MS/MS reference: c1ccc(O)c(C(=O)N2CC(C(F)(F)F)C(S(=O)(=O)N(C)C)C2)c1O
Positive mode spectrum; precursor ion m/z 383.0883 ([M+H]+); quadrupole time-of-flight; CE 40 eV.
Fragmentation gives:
#ProductMz	relative abundance (%)
137.0240	100
202.0150	19
138.0532	12
247.0729	11
81.0337	2
Collision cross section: 174.5
